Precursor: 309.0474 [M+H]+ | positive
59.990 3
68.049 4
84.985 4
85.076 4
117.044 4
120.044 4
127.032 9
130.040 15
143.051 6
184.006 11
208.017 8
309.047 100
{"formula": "C12H12N4O2S2", "precursor_ion": "C12H13N4O2S2+", "fragments": "143.051 C5H9N3S+; 127.032 C5H7N2S+; 117.044 C7H5N2+; 84.985 C2HN2S+", "rdbe": "9", "groups": "sulfonamide, benzene ring", "smiles": "O=S1(=O)N=C(Nc2nnc(CCC)s2)c2ccccc21", "instrument": "Orbitrap ID-X", "collision_energy": "stepped or merged NCE 20/45/60"}
